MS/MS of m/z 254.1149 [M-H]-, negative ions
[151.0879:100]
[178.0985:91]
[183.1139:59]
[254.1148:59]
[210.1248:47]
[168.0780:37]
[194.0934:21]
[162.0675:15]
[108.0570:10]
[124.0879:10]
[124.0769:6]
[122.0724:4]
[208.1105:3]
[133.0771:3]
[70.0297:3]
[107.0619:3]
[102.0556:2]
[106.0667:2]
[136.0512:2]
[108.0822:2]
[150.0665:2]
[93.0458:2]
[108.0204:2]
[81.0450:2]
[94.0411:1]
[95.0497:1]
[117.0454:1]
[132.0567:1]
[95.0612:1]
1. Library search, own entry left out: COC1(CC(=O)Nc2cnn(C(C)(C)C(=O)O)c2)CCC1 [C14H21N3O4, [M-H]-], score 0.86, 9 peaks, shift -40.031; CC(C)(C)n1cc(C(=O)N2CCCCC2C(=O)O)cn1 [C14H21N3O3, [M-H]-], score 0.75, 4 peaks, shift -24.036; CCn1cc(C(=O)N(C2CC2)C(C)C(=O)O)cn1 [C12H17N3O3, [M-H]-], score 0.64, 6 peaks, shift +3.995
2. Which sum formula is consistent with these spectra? C11H17N3O4
3. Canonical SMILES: COCCC(=O)Nc1cnn(C(C)(C)C(=O)O)c1
4. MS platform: Bruker timsTOF Pro 2
5. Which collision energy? 20/40/60 eV combined
6. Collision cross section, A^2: 160.0
